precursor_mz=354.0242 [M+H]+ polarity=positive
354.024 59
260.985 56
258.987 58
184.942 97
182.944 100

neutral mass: 353.0164
formula: C17H12BrN3O
smiles: O=C(c1cccc(Br)c1)N(c1ccccn1)c1ccccn1
instrument: Bruker timsTOF Pro 2
collision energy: 20 eV
ccs: 168.9
